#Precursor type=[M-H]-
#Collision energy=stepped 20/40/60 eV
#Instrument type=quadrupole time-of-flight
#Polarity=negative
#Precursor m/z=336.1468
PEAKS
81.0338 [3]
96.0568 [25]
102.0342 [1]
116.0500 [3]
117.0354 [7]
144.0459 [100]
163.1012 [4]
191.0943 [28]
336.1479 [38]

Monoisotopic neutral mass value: 337.1539
What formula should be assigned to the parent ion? C18H18N5O2-
Which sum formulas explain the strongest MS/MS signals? 191.0943 C9H11N4O-; 144.0459 C9H6NO-; 96.0568 C4H6N3-
The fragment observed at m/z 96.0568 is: C4H6N3-
Which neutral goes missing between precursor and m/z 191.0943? C9H7NO
From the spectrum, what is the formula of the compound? C18H19N5O2
Sum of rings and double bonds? 12
Identify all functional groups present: amide, benzene ring
Propose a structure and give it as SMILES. CCc1nc2n(n1)CCCC2NC(=O)c1cnc(-c2ccccc2)o1
